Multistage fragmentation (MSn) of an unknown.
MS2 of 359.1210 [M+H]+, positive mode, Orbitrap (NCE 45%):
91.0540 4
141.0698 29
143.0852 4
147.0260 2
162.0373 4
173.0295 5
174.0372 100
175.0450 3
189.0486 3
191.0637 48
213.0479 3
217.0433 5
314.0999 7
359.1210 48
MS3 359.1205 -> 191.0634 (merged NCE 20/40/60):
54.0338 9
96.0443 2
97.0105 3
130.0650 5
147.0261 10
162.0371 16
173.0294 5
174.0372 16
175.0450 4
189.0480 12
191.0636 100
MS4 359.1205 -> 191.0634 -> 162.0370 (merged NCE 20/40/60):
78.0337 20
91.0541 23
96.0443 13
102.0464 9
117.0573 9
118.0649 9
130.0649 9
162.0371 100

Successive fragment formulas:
C22H19N2OS+ -(C12H8O)-> C10H11N2S+ -(CH3N)-> C9H8NS+
So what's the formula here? C22H18N2OS. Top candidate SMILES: O=C(Cc1cccc2ccccc12)NCc1cncc(-c2ccsc2)c1.
